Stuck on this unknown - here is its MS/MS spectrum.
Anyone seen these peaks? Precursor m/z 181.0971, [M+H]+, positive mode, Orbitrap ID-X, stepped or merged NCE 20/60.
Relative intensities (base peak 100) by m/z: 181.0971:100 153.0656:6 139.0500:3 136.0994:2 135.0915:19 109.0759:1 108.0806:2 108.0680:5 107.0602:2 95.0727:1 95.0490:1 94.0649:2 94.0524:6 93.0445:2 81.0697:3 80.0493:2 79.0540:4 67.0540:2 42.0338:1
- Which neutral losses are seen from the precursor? C2H4 (ethylene) to 153.0656, CH2O2 (formic acid (or H2O + CO)) to 135.0915
- what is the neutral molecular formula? C9H12N2O2
- Any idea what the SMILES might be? O=C([O-])C[n+]1c[nH]c2c1CCCC2
